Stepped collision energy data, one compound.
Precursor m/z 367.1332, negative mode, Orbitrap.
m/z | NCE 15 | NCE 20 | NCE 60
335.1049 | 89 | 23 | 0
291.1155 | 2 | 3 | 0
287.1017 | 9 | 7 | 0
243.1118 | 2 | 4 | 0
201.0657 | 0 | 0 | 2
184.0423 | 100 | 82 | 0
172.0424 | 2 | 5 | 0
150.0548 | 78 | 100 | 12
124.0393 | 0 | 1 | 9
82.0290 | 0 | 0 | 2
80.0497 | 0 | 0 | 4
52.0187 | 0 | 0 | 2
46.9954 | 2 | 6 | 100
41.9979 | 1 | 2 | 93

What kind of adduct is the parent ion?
[M-H]-
Which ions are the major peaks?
46.9954 CH3S-; 41.9979 CNO-
From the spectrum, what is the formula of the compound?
C17H24N2O5S
What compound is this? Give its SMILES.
COC(=O)C(CCSC)NC(=O)CCNC(=O)c1cccc(OC)c1
